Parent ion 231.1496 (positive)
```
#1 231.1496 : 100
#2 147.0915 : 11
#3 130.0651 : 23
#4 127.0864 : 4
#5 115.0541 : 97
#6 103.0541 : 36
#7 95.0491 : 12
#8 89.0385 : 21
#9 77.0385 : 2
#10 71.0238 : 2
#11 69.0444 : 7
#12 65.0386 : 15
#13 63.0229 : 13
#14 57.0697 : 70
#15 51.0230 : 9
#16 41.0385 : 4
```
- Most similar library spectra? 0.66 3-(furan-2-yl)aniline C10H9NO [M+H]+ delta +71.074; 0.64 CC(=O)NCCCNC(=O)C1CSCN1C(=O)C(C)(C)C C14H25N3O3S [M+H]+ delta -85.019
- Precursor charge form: [M+H]+
- Candidate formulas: C14H18N2O (+1.8 ppm), C11H19FN2O2 (-3.2 ppm)
- Formula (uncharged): C14H18N2O
- Any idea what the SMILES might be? c1cccc(C2CC=NN2C(=O)C(C)(C)C)c1
- Instrument: Orbitrap ID-X, MSn scans merged into one pseudo-MS2
- Collision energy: stepped or merged NCE 20/30/40/60
